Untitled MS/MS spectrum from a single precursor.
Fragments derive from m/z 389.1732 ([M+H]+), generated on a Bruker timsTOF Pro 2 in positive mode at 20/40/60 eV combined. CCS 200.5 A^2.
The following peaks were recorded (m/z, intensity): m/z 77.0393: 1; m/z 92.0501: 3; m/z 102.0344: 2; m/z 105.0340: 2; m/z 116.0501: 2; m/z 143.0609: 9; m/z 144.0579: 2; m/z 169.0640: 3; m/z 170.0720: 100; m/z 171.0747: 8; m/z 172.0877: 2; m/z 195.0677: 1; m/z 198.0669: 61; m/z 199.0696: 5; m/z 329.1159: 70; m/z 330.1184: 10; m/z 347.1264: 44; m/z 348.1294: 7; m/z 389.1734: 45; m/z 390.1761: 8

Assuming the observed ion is [M+H]+, M is 389.1732 - 1.0073 = 388.1659 Da.
The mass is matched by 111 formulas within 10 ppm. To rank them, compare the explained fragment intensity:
C21H20N6O2 +3.0 ppm, 88%
C12H22FN10O2P +2.7 ppm, 75%
C19H25N4O3P -1.3 ppm, 55%
Going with C21H20N6O2 here - most fragments fit it, +3.0 ppm off, RDBE 15.
Sub-formulas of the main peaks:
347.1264 C18H15N6O2+, loss of propene (C3H6)
329.1159 C18H13N6O+, loss of C3H8O
198.0669 C11H8N3O+, loss of C10H13N3O
170.0720 C10H8N3+, loss of C11H13N3O2
143.0609 C9H7N2+, loss of C12H14N4O2
Possible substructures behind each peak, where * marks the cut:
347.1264 *n1nc(-c2ccco2)cc1NC(=O)c1cccc(Nc2ncccn2)c1
198.0669 *C(=O)c1cccc(Nc2ncccn2)c1
170.0720 *c1cccc(Nc2ncccn2)c1
The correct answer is N-[3-(furan-2-yl)-1-(propan-2-yl)-1H-pyrazol-5-yl]-3-[(pyrimidin-2-yl)amino]benzamide, C21H20N6O2, SMILES CC(C)n1nc(-c2ccco2)cc1NC(=O)c1cccc(Nc2ncccn2)c1.
